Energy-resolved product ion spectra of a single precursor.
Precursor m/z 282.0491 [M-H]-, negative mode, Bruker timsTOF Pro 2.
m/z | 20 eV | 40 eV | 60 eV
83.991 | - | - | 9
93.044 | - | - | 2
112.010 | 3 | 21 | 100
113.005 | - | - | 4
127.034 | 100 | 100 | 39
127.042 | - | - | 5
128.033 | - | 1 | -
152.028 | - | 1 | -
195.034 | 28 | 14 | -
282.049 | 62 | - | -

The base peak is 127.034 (C5H7N2S-) when the collision energy is low and 112.010 (C4H4N2S-) when it is high.
{"fragments": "127.034 C5H7N2S-; 112.010 C4H4N2S-", "formula": "C10H13N5OS2", "smiles": "CCc1nnc(NC(=O)N(C)Cc2cscn2)s1"}
